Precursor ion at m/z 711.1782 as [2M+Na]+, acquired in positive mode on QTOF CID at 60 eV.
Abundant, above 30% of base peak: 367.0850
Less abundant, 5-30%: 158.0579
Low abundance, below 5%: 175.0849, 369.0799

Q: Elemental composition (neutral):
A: C16H16N4O3S
Q: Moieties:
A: amide, pyridine, thiophene, pyrimidine
Q: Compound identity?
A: N-[(4,6-dimethyl-2-oxo-1,2-dihydropyridin-3-yl)methyl]-2-{4-oxo-3H,4H-thieno[2,3-d]pyrimidin-3-yl}acetamide
Q: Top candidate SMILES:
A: Cc1cc(C)c(CNC(=O)Cn2cnc3sccc3c2=O)c(=O)[nH]1
